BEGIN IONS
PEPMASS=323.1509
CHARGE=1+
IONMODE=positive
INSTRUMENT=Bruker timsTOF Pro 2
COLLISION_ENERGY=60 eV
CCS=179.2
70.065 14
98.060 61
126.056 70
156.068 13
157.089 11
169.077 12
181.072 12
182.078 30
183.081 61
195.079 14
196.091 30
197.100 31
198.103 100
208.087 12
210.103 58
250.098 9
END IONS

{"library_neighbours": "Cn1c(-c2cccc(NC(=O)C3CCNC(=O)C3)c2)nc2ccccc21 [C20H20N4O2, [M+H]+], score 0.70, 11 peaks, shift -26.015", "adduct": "[M+H]+", "neutral_mass": "322.1430", "formula": "C18H18N4O2", "smiles": "Cc1cc(C)c2ncc(C#N)c(NCCN3C(=O)CCC3=O)c2c1"}
